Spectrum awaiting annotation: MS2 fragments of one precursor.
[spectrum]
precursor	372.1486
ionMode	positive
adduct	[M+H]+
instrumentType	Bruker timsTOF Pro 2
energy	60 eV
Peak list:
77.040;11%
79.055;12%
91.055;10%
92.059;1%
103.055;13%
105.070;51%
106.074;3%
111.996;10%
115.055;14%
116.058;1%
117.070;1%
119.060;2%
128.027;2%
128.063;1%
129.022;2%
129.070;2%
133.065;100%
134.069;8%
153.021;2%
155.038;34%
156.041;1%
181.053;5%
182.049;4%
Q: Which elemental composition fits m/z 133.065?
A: C9H9O+
Q: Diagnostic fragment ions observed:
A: 91.055 = benzyl/tropylium, 77.040 = phenyl
Q: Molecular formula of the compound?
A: C20H22ClN3O2
Q: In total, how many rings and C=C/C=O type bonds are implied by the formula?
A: 11
Q: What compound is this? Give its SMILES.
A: O=C(CC1OCCc2ccccc21)N1CCN(c2ccc(Cl)cn2)CC1
